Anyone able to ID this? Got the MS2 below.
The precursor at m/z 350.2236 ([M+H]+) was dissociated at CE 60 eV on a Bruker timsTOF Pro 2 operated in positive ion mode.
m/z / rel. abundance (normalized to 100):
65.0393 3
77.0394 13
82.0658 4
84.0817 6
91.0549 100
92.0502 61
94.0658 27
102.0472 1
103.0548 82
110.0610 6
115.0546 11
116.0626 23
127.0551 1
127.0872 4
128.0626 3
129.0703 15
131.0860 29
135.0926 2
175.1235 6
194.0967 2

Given [M+H]+, one obtains M = 350.2236 - 1.0073 = 349.2163 Da.
Mass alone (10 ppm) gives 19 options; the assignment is C22H27N3O, error +2.6 ppm, RDBE 11.
Fragment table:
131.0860 C10H11+, loss of C12H17N3O
129.0703 C10H9+, loss of C12H19N3O
116.0626 C9H8+, loss of C13H20N3O
103.0548 C8H7+, loss of C14H21N3O
94.0658 C6H8N+, loss of C16H20N2O
92.0502 C6H6N+, loss of C16H22N2O
91.0549 C7H7+, loss of C15H21N3O
Here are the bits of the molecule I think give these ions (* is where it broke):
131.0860 *C1(c2ccccc2)CCC1
129.0703 *C1(c2ccccc2)CCC1
94.0658 *Cc1cccnc1
92.0502 *Cc1cccnc1
ID: O=C(NC1(c2ccccc2)CCC1)C1CCCN(Cc2cccnc2)C1  FORMULA: C22H27N3O
